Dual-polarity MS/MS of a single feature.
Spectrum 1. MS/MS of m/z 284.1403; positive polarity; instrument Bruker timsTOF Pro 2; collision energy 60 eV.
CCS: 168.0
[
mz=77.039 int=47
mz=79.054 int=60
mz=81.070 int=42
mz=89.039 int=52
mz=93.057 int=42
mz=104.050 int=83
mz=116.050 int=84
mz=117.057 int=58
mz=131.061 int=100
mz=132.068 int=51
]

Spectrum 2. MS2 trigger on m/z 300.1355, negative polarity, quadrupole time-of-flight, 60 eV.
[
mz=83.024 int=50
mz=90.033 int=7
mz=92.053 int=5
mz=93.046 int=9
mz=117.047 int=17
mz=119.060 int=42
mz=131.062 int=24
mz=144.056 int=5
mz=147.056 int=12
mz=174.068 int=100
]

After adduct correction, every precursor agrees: 301.1436 from 284.1403 as [M+H-H2O]+, 301.1428 from 300.1355 as [M-H]-.
Q: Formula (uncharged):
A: C16H19N3O3
Q: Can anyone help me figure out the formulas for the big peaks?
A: from the [M-H]- precursor, 174.068 C9H8N3O-, 144.056 C8H6N3-, 131.062 C8H7N2-, 92.053 C6H6N-, 83.024 C3H3N2O-
Q: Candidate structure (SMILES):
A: O=C(CC1(O)CCCC1)Nc1cccc(-n2cc[nH]c2=O)c1
